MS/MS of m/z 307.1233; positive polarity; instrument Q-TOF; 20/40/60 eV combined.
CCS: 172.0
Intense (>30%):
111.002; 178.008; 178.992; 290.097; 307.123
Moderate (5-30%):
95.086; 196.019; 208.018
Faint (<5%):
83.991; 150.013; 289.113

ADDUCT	[M+H]+
NEUTRAL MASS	306.1150
PRECURSOR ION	C14H19N4O2S+
FRAGMENTS	290.097 C14H16N3O2S+, 289.113 C14H17N4OS+, 208.018 C8H6N3O2S+, 196.019 C7H6N3O2S+, 178.992 C7H3N2O2S+, 178.008 C7H4N3OS+, 95.086 C7H11+
NEUTRAL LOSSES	H3N (ammonia) to 290.097, H2O (water) to 289.113
FORMULA	C14H18N4O2S
RDBE	8
GROUPS	amide; primary amine; thiazole; pyrimidine
SMILES	N(C(=O)c1cnc2sccn2c1=O)C1CCCCC1CN
